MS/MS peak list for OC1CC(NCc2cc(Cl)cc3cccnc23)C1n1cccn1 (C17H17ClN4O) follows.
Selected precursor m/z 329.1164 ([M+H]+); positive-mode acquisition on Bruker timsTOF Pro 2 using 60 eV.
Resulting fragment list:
strong (>30%): 141.0578 176.0269
medium (5-30%): 114.0465 140.0503
weak (<5%): 67.0418 82.0524 111.0559 119.0609
